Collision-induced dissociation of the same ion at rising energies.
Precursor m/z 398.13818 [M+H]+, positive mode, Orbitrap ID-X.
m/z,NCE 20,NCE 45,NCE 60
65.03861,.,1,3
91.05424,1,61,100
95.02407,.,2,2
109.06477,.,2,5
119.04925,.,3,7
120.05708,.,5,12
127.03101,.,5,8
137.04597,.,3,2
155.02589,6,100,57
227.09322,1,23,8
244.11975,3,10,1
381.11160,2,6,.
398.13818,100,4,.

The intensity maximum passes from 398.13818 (C20H21ClN5O2+) at low energy to 91.05424 (C7H7+) at high energy.
Question: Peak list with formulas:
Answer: 244.11975 C12H14N5O+, 227.09322 C12H11N4O+, 155.02589 C8H8ClO+, 91.05424 C7H7+
Question: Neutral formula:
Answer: C20H20ClN5O2
Question: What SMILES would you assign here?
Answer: NC(=O)c1cnc(NCCc2ccc(O)c(Cl)c2)nc1NCc1ccccc1
